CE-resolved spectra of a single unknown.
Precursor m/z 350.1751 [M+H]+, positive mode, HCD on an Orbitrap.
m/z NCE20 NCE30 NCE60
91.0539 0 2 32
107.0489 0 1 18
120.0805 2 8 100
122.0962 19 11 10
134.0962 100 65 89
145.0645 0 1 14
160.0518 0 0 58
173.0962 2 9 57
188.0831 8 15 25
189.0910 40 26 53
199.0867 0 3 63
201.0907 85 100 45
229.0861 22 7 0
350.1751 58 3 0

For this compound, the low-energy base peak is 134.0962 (C9H12N+) and the high-energy base peak is 120.0805 (C8H10N+).
FRAGMENTS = 229.0861 C14H13O3+, 201.0907 C13H13O2+, 189.0910 C12H13O2+, 188.0831 C12H12O2+, 173.0962 C12H13O+, 160.0518 C10H8O2+, 145.0645 C10H9O+, 134.0962 C9H12N+
FORMULA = C22H23NO3
SMILES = Cc1ccc(C)c(NC(=O)COc2ccc3oc4c(c3c2)CCCC4)c1
